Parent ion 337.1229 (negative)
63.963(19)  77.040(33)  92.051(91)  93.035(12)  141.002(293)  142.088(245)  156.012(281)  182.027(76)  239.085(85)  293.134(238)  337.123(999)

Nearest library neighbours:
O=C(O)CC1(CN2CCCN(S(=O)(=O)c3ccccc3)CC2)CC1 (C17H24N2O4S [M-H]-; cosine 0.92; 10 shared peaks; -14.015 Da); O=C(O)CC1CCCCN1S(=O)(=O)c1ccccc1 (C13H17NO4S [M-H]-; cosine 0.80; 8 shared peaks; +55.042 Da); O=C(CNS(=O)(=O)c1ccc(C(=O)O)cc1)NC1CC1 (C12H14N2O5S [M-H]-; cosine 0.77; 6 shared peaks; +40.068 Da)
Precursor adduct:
[M-H]-
Exact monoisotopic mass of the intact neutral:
338.1300
Based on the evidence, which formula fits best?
C16H22N2O4S
Neutral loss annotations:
CO2 (carbon dioxide) to 293.134
Compound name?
1-{[4-(benzenesulfonyl)-1,4-diazepan-1-yl]methyl}cyclopropane-1-carboxylic acid
Structure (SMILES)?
C1CC1(CN1CCCN(S(=O)(=O)c2ccccc2)CC1)C(=O)O
Which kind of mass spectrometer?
Bruker timsTOF Pro 2
Collision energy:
stepped 20/40/60 eV
Collision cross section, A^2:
174.6
